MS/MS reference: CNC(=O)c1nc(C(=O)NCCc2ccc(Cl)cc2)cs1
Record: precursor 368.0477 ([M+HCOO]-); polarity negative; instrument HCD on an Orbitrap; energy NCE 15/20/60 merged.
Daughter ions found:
s (>30%)	44.9977, 265.0199 [C12H10ClN2OS-], 322.0413 [C14H13ClN3O2S-]
m (5-30%)	50.0030 [C3N-], 83.9907 [C3H2NS-], 126.9965 [C4H3N2OS-]
